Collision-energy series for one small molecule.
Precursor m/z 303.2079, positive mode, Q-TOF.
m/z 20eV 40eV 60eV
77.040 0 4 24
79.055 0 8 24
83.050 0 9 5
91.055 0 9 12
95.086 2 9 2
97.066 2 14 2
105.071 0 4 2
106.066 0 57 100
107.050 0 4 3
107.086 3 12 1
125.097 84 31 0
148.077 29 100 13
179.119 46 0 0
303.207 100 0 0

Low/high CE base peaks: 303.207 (C18H27N2O2+) / 106.066 (C7H8N+).
ADDUCT: [M+H]+
FRAGMENTS: 179.119 C10H15N2O+, 148.077 C9H10NO+, 125.097 C8H13O+, 107.086 C8H11+, 106.066 C7H8N+, 97.066 C6H9O+, 91.055 C7H7+, 79.055 C6H7+
FORMULA: C18H26N2O2
SMILES: CC(=O)Nc1cccc(CN(C)C2C3CCOC3C2(C)C)c1
